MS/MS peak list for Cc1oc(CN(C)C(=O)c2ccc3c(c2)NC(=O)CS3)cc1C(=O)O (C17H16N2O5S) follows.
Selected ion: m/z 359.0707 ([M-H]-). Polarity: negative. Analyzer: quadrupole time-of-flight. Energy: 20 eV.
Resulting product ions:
315.0811 100
359.0714 43
221.0393 39
137.0243 7
261.0342 6
233.0391 4
297.0704 3
164.0175 3
